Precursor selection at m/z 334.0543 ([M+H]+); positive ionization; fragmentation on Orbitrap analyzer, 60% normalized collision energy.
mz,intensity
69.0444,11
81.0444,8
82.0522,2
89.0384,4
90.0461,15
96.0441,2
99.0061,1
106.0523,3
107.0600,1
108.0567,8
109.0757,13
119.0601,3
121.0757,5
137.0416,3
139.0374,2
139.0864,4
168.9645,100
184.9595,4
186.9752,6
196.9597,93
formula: C15H16BrN3O
smiles: c1(C)c(Br)cccc1C(=O)N1CC(Cn2ccnc2)C1
